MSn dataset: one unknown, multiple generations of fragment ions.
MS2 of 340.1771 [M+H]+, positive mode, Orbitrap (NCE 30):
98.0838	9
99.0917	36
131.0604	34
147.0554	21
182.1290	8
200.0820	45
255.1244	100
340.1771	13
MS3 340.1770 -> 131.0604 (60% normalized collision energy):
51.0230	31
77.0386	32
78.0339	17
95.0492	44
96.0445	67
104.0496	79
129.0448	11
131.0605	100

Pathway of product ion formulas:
C18H22N5O2+ -(C10H15N3O2)-> C8H7N2+
- Which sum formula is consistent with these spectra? C18H21N5O2
- Structure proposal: C=CCNC(=O)CN1CCN(C(=O)c2nccc3cccnc23)CC1
